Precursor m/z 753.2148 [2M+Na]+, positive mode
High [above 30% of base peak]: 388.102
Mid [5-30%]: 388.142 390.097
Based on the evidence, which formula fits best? C15H19ClF3N3O2. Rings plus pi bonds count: 6. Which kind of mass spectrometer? Bruker timsTOF Pro 2. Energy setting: 20 eV. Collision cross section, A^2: 243.4.
